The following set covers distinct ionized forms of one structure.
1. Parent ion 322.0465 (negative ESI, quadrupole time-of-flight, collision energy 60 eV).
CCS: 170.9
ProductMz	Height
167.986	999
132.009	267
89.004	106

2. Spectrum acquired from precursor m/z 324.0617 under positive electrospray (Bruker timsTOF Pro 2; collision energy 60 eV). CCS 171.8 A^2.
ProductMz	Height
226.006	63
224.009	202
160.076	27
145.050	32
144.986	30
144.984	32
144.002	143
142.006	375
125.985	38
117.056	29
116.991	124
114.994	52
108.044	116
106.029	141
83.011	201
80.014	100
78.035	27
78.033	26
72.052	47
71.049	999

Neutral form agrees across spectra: 323.0538 from 322.0465 as [M-H]-; 323.0544 from 324.0617 as [M+H]+.
Top-ranked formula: C13H13ClF3NO3. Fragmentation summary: from the [M+H]+ precursor, 224.009 C8H6ClF3NO+, 142.006 C6H5ClNO+, 108.044 C6H6NO+, 83.011 C2H2F3+, 71.049 C4H7O+. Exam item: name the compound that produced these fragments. N-[3-chloro-4-(2,2,2-trifluoroethoxy)phenyl]oxolane-2-carboxamide. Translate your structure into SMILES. FC(F)(F)COc1ccc(NC(=O)C2CCCO2)cc1Cl.
